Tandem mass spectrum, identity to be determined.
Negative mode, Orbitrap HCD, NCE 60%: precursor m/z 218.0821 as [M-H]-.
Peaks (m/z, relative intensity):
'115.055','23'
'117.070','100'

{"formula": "C12H13NO3", "smiles": "CN1C(=O)CC(C(=O)O)C1c1ccccc1", "name": "1-methyl-5-oxo-2-phenylpyrrolidine-3-carboxylic acid"}
